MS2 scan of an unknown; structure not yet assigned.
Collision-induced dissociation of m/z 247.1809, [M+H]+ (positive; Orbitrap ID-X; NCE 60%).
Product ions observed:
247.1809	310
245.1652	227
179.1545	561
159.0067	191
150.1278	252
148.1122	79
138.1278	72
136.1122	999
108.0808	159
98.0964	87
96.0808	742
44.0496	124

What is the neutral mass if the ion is [M+H]+? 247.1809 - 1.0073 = 246.1736 Da.
Formula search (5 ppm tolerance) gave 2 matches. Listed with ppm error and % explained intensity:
C15H22N2O +1.7 ppm, 95%
C12H23FN2O2 -3.0 ppm, 29%
Fragments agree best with C15H22N2O, which has 6 rings plus double bonds and a +1.7 ppm error.
The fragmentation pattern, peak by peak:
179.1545 C11H19N2+, loss of C4H4O
150.1278 C10H16N+, loss of C5H7NO
148.1122 C10H14N+, loss of C5H9NO
138.1278 C9H16N+, loss of C6H7NO
136.1122 C9H14N+, loss of C6H9NO
108.0808 C7H10N+, loss of C8H13NO
98.0964 C6H12N+, loss of C9H11NO
96.0808 C6H10N+, loss of C9H13NO
44.0496 C2H6N+, loss of C13H17NO
Substructures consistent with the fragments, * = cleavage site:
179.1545 *C1C2CCCN3CCCC(CN1*)C23
150.1278 *CC1CCCN2CCCC(*)C12
148.1122 *CC1CCCN2CCCC(*)C12
138.1278 *C1CCCN2CCCC(*)C12
Which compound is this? Sophocarpine, C15H22N2O, SMILES O=C1C=CCC2C3CCCN4CCCC(CN12)C34.
Natural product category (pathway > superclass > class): Alkaloids / Lysine alkaloids / Quinolizidine alkaloids
